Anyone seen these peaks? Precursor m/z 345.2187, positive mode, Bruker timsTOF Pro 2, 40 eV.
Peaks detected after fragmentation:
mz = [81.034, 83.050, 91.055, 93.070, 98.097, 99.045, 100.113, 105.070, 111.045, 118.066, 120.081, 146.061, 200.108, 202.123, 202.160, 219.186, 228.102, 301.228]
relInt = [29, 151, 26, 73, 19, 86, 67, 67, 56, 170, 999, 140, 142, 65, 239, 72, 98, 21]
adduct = [M+H]+
neutral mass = 344.2100
precursor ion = C20H29N2O3+
fragments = 202.160 C14H20N+, 200.108 C13H14NO+, 120.081 C8H10N+, 118.066 C8H8N+, 83.050 C5H7O+
formula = C20H28N2O3
rdbe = 8
groups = carboxylic acid, amide, tertiary amine, benzene ring, piperidine
smiles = CC1CCCCN1Cc1ccccc1CNC(=O)C1(C(=O)O)CCC1
name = 1-[({2-[(2-methylpiperidin-1-yl)methyl]phenyl}methyl)carbamoyl]cyclobutane-1-carboxylic acid
